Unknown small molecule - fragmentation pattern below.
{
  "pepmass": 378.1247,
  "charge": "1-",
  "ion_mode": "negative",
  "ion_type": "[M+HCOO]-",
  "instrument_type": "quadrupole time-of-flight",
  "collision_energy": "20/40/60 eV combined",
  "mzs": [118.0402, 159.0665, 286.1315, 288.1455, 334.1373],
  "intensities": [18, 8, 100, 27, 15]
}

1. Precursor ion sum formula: C16H20N5O4S-
2. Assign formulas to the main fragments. 288.1455 C14H18N5O2-; 286.1315 C14H16N5O2-; 118.0402 C6H4N3-
3. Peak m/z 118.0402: C6H4N3-
4. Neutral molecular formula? C15H19N5O2S
5. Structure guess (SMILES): CC(C)(C)NC(=O)C1CSCN1C(=O)c1cn2cccnc2n1
